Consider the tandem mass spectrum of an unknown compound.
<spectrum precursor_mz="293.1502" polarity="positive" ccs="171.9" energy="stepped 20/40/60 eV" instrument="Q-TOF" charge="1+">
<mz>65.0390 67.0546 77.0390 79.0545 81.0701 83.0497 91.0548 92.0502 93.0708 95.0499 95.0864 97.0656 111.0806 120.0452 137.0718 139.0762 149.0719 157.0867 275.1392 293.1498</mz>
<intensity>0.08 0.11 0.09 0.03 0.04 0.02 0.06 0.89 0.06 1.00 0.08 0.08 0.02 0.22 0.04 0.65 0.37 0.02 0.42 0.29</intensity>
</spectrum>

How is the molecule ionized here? [M+H]+
Molecular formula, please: C15H20N2O4
Identify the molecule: 3-[(6-methylpyridin-2-yl)formamido]-2-(oxan-4-yl)propanoic acid
Structure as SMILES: Cc1cccc(C(=O)NCC(C(=O)O)C2CCOCC2)n1
